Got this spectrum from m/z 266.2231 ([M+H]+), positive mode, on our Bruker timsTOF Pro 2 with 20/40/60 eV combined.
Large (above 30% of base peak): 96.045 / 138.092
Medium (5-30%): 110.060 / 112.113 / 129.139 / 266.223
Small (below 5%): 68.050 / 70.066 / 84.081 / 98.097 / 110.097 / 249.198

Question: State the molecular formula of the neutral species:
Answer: C15H27N3O
Question: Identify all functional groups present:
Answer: primary amine, tertiary amine, piperidine
Question: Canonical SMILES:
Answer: CCCc1nc(C)c(CN2CCCCC2CCN)o1
